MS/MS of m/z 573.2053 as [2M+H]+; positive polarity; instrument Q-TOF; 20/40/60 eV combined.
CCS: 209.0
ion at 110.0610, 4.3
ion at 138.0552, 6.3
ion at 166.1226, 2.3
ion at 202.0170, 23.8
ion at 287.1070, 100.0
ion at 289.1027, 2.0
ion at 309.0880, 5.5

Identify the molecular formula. C12H18N2O4S. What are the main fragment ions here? 202.0170 C7H8NO4S+; 138.0552 C7H8NO2+; 110.0610 C6H8NO+. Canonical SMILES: C=C(C)CN(C)C(=O)c1ccc(S(=O)(=O)N(C)C)o1.
